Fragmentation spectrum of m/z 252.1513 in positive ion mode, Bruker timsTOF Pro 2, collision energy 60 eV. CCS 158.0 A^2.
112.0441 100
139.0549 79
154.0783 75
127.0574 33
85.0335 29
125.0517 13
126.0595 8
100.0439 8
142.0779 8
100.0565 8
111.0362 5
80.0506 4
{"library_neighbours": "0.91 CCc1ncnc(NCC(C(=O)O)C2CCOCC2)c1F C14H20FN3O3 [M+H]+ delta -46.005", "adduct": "[M+H]+", "formula": "C13H18FN3O", "smiles": "C(C)c1ncnc(N2CC3(CCOCC3)C2)c1F"}
